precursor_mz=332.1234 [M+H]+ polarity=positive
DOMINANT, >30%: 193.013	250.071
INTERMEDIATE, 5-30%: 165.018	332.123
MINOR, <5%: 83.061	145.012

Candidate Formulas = C17H18FN3OS (+2.0 ppm), C10H23Cl2N5O3 (-5.0 ppm), C9H22N3O8P (+5.1 ppm), C11H21Cl2F2N5 (+5.8 ppm), C15H22ClNO5 (-7.6 ppm); 55 CHNOPSFCl formulas within 10 ppm
Formula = C17H18FN3OS
Precursor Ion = C17H19FN3OS+
Fragments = 250.071 C13H13FNOS+, 193.013 C10H6FOS+, 165.018 C9H6FS+
Rdbe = 10
Groups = amide, benzene ring, thiophene, imidazole, aryl fluoride
Smiles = Cc1c(C(=O)NCCCn2ccnc2C)sc2cccc(F)c12
Instrument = Bruker timsTOF Pro 2
Collision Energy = stepped 20/40/60 eV
Ccs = 177.4
